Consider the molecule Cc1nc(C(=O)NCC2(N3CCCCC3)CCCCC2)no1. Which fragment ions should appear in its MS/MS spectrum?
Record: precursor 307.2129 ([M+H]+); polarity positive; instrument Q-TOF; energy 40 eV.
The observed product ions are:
86.0974, 100% C5H12N+; 91.0546, 3% C7H7+; 93.0704, 13% C7H9+; 95.0864, 70% C7H11+; 98.0356, 9% C3H4N3O+; 110.0970, 9% C7H12N+; 128.0461, 16% C4H6N3O2+; 180.1138, 15% C9H14N3O+
